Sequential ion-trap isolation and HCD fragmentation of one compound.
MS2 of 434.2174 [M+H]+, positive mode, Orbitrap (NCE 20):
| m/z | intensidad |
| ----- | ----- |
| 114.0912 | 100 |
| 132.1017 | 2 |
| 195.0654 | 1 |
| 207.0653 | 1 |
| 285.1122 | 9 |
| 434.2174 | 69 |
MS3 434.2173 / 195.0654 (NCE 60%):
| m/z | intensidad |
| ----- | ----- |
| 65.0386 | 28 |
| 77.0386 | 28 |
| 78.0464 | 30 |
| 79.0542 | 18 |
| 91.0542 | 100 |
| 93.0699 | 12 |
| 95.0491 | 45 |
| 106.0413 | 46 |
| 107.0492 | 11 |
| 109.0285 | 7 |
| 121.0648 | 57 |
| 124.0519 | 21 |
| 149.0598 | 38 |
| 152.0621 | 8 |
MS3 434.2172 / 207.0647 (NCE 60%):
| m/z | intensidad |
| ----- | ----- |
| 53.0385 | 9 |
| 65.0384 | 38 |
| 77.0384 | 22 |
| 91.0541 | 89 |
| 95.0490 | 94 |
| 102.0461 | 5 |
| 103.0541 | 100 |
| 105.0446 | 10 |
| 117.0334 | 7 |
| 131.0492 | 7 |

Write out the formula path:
C23H32NO7+, minus C13H21NO3 gives C10H11O4+
C23H32NO7+, minus C12H21NO3 gives C11H11O4+
Q: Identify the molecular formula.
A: C23H31NO7
Q: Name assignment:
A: mycophenolate mofetil
Q: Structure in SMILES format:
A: COc1c(C)c2c(c(O)c1CC=C(C)CCC(=O)OCCN1CCOCC1)C(=O)OC2
